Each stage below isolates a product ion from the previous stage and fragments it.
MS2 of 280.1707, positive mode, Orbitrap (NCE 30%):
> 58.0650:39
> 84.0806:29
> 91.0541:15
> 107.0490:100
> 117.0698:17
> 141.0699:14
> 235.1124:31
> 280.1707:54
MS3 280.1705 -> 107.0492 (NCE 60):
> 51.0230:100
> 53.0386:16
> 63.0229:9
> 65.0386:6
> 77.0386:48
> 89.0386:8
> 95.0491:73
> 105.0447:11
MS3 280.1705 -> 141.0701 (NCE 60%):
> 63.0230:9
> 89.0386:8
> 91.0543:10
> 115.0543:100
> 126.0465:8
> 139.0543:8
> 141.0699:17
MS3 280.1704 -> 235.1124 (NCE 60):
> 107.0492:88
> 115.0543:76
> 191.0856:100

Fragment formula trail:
C19H22NO+ -(C12H15N)-> C7H7O+
C19H22NO+ -(C8H13NO)-> C11H9+
C19H22NO+ -(C2H7N)-> C17H15O+
Question: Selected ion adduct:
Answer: [M+H]+
Question: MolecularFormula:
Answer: C19H21NO
Question: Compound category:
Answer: Organoheterocyclic compounds > Benzoxepines > Dibenzoxepines
Question: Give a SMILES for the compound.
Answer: CN(C)CCC=C1c2ccccc2COc2ccccc21
Question: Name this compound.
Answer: doxepin
